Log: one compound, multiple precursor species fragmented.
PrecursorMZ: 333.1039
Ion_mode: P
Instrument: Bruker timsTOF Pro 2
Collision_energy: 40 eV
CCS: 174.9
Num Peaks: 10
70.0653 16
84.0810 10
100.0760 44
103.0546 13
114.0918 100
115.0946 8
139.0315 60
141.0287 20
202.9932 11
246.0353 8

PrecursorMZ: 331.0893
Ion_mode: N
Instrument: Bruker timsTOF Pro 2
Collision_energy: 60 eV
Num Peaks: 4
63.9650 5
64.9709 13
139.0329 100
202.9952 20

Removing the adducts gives 332.0966 from 333.1039 as [M+H]+, 332.0966 from 331.0893 as [M-H]-.
FORMULA	C14H21ClN2O3S
FRAGMENTS	from the [M-H]- precursor, 64.9709 HO2S-
SMILES	Cc1cc(S(=O)(=O)NCCN2CCOCC2)c(C)cc1Cl
